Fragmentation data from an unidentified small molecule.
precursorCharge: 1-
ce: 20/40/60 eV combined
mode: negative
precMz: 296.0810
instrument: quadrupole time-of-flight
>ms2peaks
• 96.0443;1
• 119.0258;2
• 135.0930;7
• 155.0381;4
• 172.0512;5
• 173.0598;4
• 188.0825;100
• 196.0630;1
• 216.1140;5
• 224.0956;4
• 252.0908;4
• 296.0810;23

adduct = [M-H]-
neutral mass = 297.0880
fragments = 252.0908 C12H15ClN3O-; 224.0956 C11H15ClN3-; 216.1140 C12H14N3O-; 188.0825 C10H10N3O-; 172.0512 C9H6N3O-
neutral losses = CO2 (carbon dioxide) to 252.0908
formula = C13H16ClN3O3
groups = carboxylic acid; amide; pyrimidine; aryl chloride
smiles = c1(C(=O)NC2(C(=O)O)CCC2)nc(C(C)C)ncc1Cl
